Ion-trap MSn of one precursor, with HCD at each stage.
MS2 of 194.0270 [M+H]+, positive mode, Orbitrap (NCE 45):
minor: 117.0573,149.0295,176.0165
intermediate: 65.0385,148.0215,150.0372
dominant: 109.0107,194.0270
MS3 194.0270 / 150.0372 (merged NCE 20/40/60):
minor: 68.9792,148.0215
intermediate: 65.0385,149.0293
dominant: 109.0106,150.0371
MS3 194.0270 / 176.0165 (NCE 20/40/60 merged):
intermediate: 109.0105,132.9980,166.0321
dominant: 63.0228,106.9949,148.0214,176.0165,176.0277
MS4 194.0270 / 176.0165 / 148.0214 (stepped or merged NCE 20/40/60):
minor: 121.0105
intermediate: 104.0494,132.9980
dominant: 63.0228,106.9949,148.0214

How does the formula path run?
C9H8NO2S+, minus CO2 gives C8H8NS+
C9H8NO2S+, minus H2O gives C9H6NOS+, minus CO gives C8H6NS+
1. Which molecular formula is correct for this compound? C9H7NO2S
2. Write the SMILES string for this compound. Cc1nc2ccc(C(=O)O)cc2s1
